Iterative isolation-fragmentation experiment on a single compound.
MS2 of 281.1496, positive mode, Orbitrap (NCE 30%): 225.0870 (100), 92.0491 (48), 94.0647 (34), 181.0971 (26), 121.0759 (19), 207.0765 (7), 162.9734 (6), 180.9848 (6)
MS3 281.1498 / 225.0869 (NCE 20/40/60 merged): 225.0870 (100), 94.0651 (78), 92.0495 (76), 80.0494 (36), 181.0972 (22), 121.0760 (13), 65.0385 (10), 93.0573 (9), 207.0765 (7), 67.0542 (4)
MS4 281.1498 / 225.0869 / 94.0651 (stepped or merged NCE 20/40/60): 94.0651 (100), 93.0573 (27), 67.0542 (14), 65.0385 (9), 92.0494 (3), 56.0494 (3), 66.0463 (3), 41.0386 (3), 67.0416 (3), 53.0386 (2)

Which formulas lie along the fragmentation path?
C14H21N2O4+, minus C4H8 gives C10H13N2O4+, minus C4H5NO4 gives C6H8N+
PRECURSOR_TYPE:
[M+H]+
Formula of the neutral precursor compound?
C14H20N2O4
Putative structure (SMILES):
CC(C)(C)OC(=O)N(CCC(=O)O)Cc1cccnc1
